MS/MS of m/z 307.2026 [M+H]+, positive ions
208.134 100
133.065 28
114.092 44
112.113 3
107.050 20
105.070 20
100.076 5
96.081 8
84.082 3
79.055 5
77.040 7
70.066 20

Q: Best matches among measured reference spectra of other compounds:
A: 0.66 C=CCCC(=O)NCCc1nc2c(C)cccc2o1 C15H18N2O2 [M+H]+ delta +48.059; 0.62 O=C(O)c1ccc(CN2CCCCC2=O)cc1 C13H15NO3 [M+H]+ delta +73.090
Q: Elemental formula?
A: C17H26N2O3
Q: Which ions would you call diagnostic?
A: 77.040 = phenyl, 70.066 = pyrrolinium (proline/pyrrolidine immonium)
Q: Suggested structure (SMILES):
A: CC(C)(NCC(O)COc1ccccc1)C(=O)N1CCCC1
Q: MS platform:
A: Bruker timsTOF Pro 2
Q: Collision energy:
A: 40 eV
Q: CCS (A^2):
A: 177.1
